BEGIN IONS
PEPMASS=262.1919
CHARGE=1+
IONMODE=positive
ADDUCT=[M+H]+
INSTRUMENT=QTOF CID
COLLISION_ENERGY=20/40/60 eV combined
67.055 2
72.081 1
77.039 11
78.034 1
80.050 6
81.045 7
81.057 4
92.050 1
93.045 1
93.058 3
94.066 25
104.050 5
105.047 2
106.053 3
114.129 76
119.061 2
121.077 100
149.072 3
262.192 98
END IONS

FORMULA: C15H23N3O
SMILES: CCC1(CC)CN(C(=O)C2CCc3cn[nH]c3C2)C1
NAME: 6-(3,3-diethylazetidine-1-carbonyl)-4,5,6,7-tetrahydro-1H-indazole
